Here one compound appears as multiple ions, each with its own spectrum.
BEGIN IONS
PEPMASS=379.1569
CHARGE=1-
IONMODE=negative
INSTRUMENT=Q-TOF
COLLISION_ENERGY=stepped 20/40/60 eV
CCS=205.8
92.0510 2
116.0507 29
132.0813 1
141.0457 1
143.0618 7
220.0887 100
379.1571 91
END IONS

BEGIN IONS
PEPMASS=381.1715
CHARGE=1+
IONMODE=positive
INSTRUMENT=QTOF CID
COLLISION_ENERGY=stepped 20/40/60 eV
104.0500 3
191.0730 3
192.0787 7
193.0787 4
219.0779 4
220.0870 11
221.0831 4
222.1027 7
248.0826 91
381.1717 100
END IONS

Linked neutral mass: 380.1642 from 379.1569 as [M-H]-; 380.1642 from 381.1715 as [M+H]+
Formula	C24H20N4O
Fragments	from the [M-H]- precursor, 220.0887 C14H10N3-, 143.0618 C9H7N2-, 116.0507 C8H6N-
Smiles	O=C(Nc1ccc2c(c1)CCC2)c1cn(-c2ccccc2)nc1-c1cccnc1
